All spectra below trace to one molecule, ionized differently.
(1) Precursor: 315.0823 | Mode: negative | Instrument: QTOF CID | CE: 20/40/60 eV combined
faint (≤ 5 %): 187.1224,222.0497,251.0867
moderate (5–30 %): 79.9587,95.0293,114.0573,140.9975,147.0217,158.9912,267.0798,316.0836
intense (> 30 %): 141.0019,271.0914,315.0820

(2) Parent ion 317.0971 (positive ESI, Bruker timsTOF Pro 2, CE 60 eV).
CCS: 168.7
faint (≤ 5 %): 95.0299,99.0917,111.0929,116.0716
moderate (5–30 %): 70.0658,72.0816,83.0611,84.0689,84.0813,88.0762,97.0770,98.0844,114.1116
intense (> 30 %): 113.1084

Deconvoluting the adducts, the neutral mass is 316.0896 from 315.0823 as [M-H]-, 316.0898 from 317.0971 as [M+H]+.
Question: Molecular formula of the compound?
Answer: C13H17FN2O4S
Question: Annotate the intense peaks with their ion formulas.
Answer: from the [M-H]- precursor, 271.0914 C12H16FN2O2S-; 267.0798 C12H15N2O3S-; 141.0019 C6H5O2S-; 114.0573 C5H8NO2-; 79.9587 O3S-
Question: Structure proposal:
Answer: CC(C(=O)O)N1CCN(S(=O)(=O)c2ccccc2F)CC1
